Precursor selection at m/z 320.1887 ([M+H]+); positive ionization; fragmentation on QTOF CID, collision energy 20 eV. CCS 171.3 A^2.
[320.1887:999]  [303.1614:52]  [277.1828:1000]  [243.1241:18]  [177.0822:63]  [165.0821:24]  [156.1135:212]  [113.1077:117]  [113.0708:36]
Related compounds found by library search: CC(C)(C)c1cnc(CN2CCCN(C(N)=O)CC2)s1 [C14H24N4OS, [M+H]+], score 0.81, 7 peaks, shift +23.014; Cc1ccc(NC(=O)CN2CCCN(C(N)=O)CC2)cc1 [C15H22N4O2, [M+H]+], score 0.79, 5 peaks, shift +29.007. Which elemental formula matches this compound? C16H22FN5O. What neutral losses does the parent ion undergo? H3N (ammonia) to 303.1614; CHNO (isocyanic acid) to 277.1828. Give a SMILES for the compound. c1c(F)ccc2c1nc(CN1CCCN(C(N)=O)CC1)n2CC.
